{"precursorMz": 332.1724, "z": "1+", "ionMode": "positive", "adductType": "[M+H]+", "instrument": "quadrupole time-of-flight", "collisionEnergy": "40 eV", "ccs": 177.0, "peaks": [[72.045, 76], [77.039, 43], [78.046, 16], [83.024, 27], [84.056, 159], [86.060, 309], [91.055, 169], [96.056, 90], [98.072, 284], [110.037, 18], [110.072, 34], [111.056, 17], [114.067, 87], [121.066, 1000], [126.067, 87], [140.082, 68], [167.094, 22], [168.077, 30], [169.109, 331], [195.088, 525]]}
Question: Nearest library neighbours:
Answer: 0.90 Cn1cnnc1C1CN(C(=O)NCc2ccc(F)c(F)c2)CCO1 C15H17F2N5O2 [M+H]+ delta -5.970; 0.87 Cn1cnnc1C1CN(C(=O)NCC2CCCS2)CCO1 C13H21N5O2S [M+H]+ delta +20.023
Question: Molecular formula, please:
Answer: C16H21N5O3
Question: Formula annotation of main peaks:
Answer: 195.088 C8H11N4O2+, 169.109 C7H13N4O+, 121.066 C8H9O+, 98.072 C4H8N3+, 96.056 C4H6N3+, 91.055 C7H7+, 86.060 C4H8NO+, 84.056 C3H6N3+
Question: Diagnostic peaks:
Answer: 91.055 = benzyl/tropylium
Question: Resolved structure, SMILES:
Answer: COc1cccc(CNC(=O)N2CCOC(c3nncn3C)C2)c1
